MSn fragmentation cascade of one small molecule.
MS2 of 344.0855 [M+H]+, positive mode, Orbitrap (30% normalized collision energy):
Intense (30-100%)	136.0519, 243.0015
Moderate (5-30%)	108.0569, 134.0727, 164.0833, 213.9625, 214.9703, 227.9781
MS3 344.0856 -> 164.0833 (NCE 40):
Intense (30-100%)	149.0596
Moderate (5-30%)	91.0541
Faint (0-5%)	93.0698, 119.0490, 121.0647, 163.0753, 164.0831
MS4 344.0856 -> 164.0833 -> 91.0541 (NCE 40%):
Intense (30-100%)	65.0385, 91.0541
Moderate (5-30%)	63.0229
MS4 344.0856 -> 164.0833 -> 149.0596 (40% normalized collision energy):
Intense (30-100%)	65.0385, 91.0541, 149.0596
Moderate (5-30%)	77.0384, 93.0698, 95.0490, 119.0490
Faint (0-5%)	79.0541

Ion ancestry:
C15H23BrNO3+ -(C5H11BrNO)-> C10H12O2+ -(CH3)-> C9H9O2+
{"formula": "C15H22BrNO3", "smiles": "CCOc1c(CNCC2CCCO2)cc(Br)cc1OC"}
